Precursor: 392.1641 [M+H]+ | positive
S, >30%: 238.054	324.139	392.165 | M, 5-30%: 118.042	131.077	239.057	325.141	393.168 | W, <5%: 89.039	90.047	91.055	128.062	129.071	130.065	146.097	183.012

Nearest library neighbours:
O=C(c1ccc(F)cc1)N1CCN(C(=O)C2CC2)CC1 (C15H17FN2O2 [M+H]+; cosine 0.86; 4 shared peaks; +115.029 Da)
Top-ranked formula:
C19H25N3O4S
Elemental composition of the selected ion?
C19H26N3O4S+
Assign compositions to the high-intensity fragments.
324.139 C15H22N3O3S+, 238.054 C11H12NO3S+, 146.097 C10H12N+, 130.065 C9H8N+, 91.055 C7H7+, 90.047 C7H6+
Predicted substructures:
amide; sulfonamide; benzene ring; piperazine
Name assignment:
3-(4-cyclopropanecarbonylpiperazine-1-carbonyl)-N-cyclopropyl-4-methylbenzene-1-sulfonamide
Inferred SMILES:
C1CC1C(=O)N1CCN(C(=O)c2cc(S(=O)(=O)NC3CC3)ccc2C)CC1
Instrument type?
Bruker timsTOF Pro 2
Which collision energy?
stepped 20/40/60 eV
Collision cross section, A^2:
184.7
